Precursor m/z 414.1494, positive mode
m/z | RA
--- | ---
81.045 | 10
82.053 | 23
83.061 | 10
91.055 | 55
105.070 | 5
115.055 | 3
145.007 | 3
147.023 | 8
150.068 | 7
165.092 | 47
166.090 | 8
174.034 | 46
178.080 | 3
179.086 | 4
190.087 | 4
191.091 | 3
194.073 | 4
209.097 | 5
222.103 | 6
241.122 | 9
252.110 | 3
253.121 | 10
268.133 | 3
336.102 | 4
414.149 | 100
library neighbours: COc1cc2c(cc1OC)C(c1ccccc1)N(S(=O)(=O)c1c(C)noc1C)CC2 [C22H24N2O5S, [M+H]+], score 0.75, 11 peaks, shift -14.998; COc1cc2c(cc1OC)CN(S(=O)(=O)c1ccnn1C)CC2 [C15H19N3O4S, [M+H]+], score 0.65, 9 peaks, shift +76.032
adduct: [M+H]+
neutral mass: 413.1409
candidate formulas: C12H24ClN7O7 (-1.1 ppm), C12H25FN7O4PS (+2.6 ppm), C21H23N3O4S (+2.9 ppm), C20H29Cl2N3S (-9.2 ppm); 161 CHNOPSFCl formulas within 10 ppm
formula: C21H23N3O4S
rdbe: 12
smiles: COc1cc2c(cc1OC)C(c1ccccc1)N(S(=O)(=O)c1ccnn1C)CC2
instrument: Bruker timsTOF Pro 2
collision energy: 20/40/60 eV combined
ccs: 197.2
